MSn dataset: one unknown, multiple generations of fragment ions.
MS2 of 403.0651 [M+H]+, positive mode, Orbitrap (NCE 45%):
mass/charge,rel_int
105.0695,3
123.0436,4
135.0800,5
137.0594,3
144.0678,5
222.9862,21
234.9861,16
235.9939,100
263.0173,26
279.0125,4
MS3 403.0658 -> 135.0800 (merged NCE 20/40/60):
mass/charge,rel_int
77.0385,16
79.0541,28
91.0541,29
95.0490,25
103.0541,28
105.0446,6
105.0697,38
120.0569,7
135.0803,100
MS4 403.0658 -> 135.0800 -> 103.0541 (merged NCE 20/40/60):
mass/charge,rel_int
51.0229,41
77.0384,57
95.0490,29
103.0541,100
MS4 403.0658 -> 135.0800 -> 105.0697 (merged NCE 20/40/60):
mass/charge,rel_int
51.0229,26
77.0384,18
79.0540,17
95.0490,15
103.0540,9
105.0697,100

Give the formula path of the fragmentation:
C19H20BrN2O3+ -(C10H9BrN2O2)-> C9H11O+ -(CH4O)-> C8H7+
C19H20BrN2O3+ -(C10H9BrN2O2)-> C9H11O+ -(CH2O)-> C8H9+
- Give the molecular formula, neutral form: C19H19BrN2O3
- Propose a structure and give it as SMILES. COc1ccc(OCC(O)Cn2cnc(-c3ccc(Br)cc3)c2)cc1
